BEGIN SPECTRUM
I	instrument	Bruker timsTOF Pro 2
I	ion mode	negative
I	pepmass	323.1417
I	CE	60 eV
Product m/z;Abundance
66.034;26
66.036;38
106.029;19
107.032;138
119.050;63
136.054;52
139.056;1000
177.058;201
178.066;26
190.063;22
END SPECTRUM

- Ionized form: [M-H]-
- What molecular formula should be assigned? C16H21FN2O4
- Assign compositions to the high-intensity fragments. 139.056 C8H8FO-, 119.050 C8H7O-, 107.032 C7H4F-
- Structure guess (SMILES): COCc1cc(CNC(=O)C2CC(O)CN2C(C)=O)ccc1F
